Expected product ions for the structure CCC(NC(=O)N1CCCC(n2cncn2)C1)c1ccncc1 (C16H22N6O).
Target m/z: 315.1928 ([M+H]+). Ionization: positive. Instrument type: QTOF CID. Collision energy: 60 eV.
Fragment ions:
High [30-100%]: 79.043 [C5H5N+]	84.082 [C5H10N+]	106.053 [C6H6N2+]	134.048 [C5H4N5+] | Mid [5-30%]: 92.051 [C6H6N+]	118.065 [C8H8N+]	120.081 [C8H10N+]	135.092 [C8H11N2+]	163.088 [C9H11N2O+] | Low [0-5%]: 67.055 [C5H7+]	70.041 [C2H4N3+]	82.066 [C5H8N+]	91.055 [C7H7+]	106.066 [C7H8N+]	108.082 [C7H10N+]
